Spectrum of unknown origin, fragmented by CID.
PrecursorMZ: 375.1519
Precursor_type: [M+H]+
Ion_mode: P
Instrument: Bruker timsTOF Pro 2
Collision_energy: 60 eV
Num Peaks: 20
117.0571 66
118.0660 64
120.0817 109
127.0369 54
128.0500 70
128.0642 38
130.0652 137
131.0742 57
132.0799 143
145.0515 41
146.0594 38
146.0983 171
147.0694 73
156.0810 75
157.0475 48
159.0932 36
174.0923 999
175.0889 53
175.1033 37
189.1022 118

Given [M+H]+, one obtains M = 375.1519 - 1.0073 = 374.1446 Da.
Mass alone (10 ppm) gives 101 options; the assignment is C20H20F2N2O3, error +1.1 ppm, RDBE 11.
Can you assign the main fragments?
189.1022 C11H13N2O+, loss of C9H8F2O2
156.0810 C11H10N+, loss of C9H11F2NO3
132.0799 C9H10N+, loss of C11H11F2NO3
130.0652 C9H8N+, loss of C11H13F2NO3
128.0500 C9H6N+, loss of C11H15F2NO3
127.0369 C7H5F2+, loss of C13H16N2O3
117.0571 C8H7N+, loss of C12H14F2NO3
Structural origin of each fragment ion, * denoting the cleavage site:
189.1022 *NC(C)c1ccc2c(c1)CCC(=O)N2
127.0369 *C(*)c1cc(F)cc(F)c1
The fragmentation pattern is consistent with COC(C(=O)NC(C)c1ccc2c(c1)CCC(=O)N2)c1cc(F)cc(F)c1, formula C20H20F2N2O3.
